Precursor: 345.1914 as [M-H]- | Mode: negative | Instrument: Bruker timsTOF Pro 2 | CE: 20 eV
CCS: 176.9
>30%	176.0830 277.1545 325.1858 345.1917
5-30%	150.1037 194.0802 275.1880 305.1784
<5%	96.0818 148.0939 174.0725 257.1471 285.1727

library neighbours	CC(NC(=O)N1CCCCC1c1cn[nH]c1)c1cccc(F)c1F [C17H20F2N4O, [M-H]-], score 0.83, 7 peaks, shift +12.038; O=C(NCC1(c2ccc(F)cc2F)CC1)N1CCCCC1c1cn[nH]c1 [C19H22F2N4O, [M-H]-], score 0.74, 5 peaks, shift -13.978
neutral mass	346.1980
candidate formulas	C11H23FN10O2 (-0.8 ppm), C16H25F3N4O (+1.8 ppm), C9H22F4N10 (+6.3 ppm); 30 CHNOPSFCl formulas within 10 ppm
formula	C16H25F3N4O
precursor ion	C16H24F3N4O-
smiles	C1CCCN(C(=O)NC(CC(C)(C)C)C(F)(F)F)C1c1cn[nH]c1
